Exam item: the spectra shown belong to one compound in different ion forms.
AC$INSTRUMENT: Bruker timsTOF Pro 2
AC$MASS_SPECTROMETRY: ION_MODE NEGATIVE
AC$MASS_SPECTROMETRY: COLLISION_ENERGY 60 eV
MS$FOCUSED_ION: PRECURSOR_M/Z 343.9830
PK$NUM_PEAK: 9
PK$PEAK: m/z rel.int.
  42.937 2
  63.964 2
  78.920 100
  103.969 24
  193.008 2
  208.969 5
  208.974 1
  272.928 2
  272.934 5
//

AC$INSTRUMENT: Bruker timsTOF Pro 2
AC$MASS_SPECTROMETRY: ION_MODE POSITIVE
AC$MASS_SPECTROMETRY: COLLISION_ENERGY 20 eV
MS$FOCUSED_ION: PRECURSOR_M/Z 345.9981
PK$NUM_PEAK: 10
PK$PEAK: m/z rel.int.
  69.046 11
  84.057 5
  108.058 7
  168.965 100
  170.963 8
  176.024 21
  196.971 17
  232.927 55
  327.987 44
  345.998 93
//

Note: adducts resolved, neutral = 344.9903 from 343.9830 as [M-H]-, 344.9908 from 345.9981 as [M+H]+.
Q: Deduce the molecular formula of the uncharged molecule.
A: C10H12BrN5O2S
Q: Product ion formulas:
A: from the [M-H]- precursor, 78.920 Br-
Q: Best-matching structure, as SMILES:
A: Cc1c(Br)cccc1S(=O)(=O)NCc1nnn(C)n1
